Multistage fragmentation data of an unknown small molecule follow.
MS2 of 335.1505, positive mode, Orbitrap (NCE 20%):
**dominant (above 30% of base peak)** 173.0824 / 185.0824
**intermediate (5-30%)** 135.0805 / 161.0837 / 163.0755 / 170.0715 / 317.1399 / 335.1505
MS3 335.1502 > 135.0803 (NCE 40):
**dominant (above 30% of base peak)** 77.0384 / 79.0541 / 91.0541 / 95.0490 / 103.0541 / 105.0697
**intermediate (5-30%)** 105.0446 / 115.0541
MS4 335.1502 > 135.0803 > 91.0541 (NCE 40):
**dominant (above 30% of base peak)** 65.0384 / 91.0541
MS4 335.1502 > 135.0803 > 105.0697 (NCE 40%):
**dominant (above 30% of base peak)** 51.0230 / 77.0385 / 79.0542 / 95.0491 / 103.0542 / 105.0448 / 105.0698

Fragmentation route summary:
C19H19N4O2+ -(C10H8N4O)-> C9H11O+ -(C2H4O)-> C7H7+
C19H19N4O2+ -(C10H8N4O)-> C9H11O+ -(CH2O)-> C8H9+
Which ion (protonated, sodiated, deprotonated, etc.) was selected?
[M+H]+
MolecularFormula:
C19H18N4O2
Connectivity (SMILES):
Cc1cc(C)cc(OCC(=O)NN=Cc2cnc3ccccc3n2)c1
Identify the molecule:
2-(3,5-dimethylphenoxy)-N'-(2-quinoxalinylmethylene)acetohydrazide
